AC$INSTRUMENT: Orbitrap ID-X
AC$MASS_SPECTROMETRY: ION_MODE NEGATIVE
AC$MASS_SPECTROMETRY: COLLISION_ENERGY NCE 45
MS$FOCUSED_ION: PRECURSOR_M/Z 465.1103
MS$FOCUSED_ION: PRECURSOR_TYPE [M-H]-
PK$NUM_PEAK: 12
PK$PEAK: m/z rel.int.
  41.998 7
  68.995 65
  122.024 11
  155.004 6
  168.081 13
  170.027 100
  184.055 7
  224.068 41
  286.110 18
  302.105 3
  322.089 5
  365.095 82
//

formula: C22H21F3N2O4S
name: Esaxerenone
smiles: Cc1c(C(=O)Nc2ccc(S(C)(=O)=O)cc2)cn(CCO)c1-c1ccccc1C(F)(F)F
